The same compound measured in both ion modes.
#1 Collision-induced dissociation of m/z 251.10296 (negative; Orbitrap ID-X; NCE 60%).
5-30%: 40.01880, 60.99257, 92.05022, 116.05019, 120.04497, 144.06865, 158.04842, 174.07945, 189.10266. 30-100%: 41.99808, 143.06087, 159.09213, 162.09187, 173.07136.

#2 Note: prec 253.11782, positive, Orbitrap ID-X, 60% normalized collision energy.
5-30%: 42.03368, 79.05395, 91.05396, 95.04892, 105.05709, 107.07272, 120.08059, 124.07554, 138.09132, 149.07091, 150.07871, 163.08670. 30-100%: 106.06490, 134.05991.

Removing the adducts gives 252.1102 from 251.10296 as [M-H]-; 252.1105 from 253.11782 as [M+H]+.
formula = C12H16N2O4
fragments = from the [M+H]+ precursor, 134.05991 C8H8NO+, 120.08059 C8H10N+, 107.07272 C7H9N+, 106.06490 C7H8N+, 79.05395 C6H7+
name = (2S)-2-{[3-(dimethylamino)phenyl]formamido}-3-hydroxypropanoic acid
smiles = CN(C)c1cccc(C(=O)NC(CO)C(=O)O)c1
